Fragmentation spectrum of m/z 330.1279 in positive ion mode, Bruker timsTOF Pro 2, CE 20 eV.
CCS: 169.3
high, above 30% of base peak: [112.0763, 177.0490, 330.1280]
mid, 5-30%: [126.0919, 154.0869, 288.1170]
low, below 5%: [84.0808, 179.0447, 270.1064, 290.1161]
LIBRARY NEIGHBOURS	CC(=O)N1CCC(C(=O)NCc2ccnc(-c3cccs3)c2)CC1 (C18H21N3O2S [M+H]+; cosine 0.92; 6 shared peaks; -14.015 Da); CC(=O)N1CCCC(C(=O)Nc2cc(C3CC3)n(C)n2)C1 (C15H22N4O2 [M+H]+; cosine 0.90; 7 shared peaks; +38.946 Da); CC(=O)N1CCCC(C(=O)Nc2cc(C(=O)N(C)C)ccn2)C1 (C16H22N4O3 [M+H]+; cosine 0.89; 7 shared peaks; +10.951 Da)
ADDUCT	[M+H]+
CANDIDATE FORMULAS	C17H19N3O2S (+2.5 ppm), C15H21FNO4P (+4.3 ppm), C11H19ClF3N5O (-7.3 ppm), C8H18F2N7O3P (+8.9 ppm); 56 CHNOPSFCl formulas within 10 ppm
FORMULA	C17H19N3O2S
FRAGMENTS	288.1170 C15H18N3OS+; 177.0490 C9H9N2S+; 154.0869 C8H12NO2+; 126.0919 C7H12NO+; 112.0763 C6H10NO+; 84.0808 C5H10N+
SMILES	CC(=O)N1CCC(C(=O)Nc2cccc(-c3nccs3)c2)CC1
